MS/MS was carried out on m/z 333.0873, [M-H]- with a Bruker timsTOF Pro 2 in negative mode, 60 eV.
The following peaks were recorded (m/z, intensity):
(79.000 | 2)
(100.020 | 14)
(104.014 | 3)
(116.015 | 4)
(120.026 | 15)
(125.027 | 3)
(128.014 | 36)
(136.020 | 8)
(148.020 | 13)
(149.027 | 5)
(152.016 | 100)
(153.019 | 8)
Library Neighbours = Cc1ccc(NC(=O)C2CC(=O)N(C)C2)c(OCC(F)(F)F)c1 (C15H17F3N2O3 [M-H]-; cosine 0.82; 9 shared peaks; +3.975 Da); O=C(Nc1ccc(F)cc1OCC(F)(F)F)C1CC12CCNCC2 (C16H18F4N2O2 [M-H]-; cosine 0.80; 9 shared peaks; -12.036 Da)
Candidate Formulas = C14H14F4N2O3 (+1.6 ppm), C12H16F6N2S (+2.2 ppm), C10H21Cl2FN4O3 (-8.7 ppm); 90 CHNOPSFCl formulas within 10 ppm
Formula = C14H14F4N2O3
Groups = amide, lactam, benzene ring, trifluoromethyl, aryl fluoride
Smiles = O=C1CCCC(C(=O)Nc2ccc(F)cc2OCC(F)(F)F)N1
Name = (2R)-N-[4-fluoro-2-(2,2,2-trifluoroethoxy)phenyl]-6-oxopiperidine-2-carboxamide
